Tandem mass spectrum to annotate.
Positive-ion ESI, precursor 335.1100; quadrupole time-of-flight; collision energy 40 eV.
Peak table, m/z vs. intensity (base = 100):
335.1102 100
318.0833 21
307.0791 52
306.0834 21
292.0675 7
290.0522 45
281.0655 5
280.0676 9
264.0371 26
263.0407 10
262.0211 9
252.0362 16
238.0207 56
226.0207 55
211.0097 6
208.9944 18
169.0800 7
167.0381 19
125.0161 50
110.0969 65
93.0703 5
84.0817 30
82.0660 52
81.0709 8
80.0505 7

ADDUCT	[M+H]+
NEUTRAL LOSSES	C2H4 (ethylene) to 307.0791
FORMULA	C16H19ClN4S
SMILES	C1C2CCC(CCN1c1nnc(Cc3ccc(Cl)cc3)s1)N2
